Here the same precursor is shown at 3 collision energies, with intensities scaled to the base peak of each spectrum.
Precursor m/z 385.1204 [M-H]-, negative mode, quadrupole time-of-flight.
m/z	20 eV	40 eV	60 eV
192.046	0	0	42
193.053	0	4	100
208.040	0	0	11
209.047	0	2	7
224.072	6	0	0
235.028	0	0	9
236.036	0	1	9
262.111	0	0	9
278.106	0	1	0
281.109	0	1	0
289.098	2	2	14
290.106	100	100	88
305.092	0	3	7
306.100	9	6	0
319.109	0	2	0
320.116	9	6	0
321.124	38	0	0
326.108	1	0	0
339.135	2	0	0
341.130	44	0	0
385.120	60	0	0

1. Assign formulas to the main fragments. 341.130 C19H18FN2O3-; 321.124 C19H17N2O3-; 289.098 C18H13N2O2-
2. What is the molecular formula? C20H19FN2O5
3. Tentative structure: COc1ccc(C(=O)N2CCCC2)cc1NC(=O)c1ccc(C(=O)O)cc1F
4. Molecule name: 3-fluoro-4-{[2-methoxy-5-(pyrrolidine-1-carbonyl)phenyl]carbamoyl}benzoic acid
